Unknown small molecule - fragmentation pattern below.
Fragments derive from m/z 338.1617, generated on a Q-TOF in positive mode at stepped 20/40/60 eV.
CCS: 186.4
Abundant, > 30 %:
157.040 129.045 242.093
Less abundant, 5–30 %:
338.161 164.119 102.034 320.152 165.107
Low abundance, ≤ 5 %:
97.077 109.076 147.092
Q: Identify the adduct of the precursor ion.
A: [M+H]+
Q: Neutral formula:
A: C18H19N5O2
Q: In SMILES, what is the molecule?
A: Cc1nn(C)cc1C1OCCC1NC(=O)c1ccc2nccnc2c1
Q: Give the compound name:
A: N-[(2R,3S)-2-(1,3-dimethyl-1H-pyrazol-4-yl)oxolan-3-yl]quinoxaline-6-carboxamide
